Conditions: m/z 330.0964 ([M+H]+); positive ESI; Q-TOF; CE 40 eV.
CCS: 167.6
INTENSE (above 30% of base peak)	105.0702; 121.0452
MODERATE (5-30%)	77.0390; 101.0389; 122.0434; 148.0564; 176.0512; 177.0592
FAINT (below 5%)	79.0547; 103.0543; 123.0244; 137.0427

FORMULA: C18H16FNO2S
SMILES: Cc1cccc(CS(=O)Cc2coc(-c3ccc(F)cc3)n2)c1
NAME: 2-(4-fluorophenyl)-4-{[(3-methylphenyl)methanesulfinyl]methyl}-1,3-oxazole
